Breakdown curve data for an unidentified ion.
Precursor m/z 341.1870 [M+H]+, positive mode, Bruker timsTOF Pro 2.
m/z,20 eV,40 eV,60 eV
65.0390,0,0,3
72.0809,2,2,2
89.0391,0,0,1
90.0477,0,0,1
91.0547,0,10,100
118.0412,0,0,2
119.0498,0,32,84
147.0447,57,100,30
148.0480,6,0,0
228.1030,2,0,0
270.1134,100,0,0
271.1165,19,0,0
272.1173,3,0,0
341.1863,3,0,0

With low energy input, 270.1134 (C16H16NO3+) is the prominent product ion; with high energy input, 91.0547 (C7H7+) is.
Main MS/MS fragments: 270.1134 C16H16NO3+; 147.0447 C9H7O2+; 119.0498 C8H7O+; 91.0547 C7H7+. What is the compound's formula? C20H24N2O3. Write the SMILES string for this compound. Cc1ccc(C(CNC(=O)c2ccc3c(c2)COC3)N2CCCC2)o1.
